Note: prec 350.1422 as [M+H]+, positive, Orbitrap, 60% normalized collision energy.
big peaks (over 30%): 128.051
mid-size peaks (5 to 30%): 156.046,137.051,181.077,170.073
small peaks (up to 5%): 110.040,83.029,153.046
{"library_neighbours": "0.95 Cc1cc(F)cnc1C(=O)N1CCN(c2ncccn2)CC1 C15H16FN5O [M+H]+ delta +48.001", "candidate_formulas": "C16H17F2N5O2 (-0.3 ppm), C18H23NO4S (+0.4 ppm), C11H23N7O2S2 (-1.6 ppm), C12H24N5O3PS (+3.4 ppm); 32 CHNOPSFCl formulas within 5 ppm", "formula": "C16H17F2N5O2", "fragments": "181.077 C9H10FN2O+, 170.073 C7H9FN3O+, 137.051 C7H6FN2+, 110.040 C6H5FN+", "rdbe": "10", "smiles": "Cc1cc(C(=O)N2CCN(c3nc(C)c(F)c(=O)[nH]3)CC2)ncc1F"}
